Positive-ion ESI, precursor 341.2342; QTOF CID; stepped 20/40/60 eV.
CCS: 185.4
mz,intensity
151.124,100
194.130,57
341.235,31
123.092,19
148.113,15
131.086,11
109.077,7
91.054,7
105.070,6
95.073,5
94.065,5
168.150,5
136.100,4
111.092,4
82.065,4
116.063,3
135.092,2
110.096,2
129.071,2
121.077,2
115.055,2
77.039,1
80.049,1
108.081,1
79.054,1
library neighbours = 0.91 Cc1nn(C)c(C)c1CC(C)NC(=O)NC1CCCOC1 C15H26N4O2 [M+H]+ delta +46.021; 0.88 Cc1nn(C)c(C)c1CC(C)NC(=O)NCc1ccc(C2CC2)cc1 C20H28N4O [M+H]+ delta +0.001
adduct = [M+H]+
neutral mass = 340.2263
candidate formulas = C20H28N4O (+1.8 ppm), C16H33FO6 (+2.4 ppm), C20H36S2 (+3.2 ppm), C19H32O5 (+5.7 ppm), C13H25FN10 (+6.3 ppm); 21 CHNOPSFCl formulas within 10 ppm
formula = C20H28N4O
diagnostic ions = 91.054 = benzyl/tropylium
smiles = Cc1ccccc1C1CC1NC(=O)NC(C)Cc1c(C)nn(C)c1C
